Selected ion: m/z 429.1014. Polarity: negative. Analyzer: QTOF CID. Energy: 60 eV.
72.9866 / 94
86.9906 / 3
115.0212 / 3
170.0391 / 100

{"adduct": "[M-H]-", "candidate_formulas": "C18H18F4N4O2S (0.0 ppm), C14H17F2N8O4P (+1.9 ppm), C20H20Cl2N6O (+2.6 ppm), C20H19ClF4N2O2 (+3.6 ppm); 275 CHNOPSFCl formulas within 10 ppm", "formula": "C18H18F4N4O2S", "smiles": "c1(C(F)(F)F)cc(F)cc(C2(CNC(=O)Nc3nnc(C4CCCO4)s3)CC2)c1"}
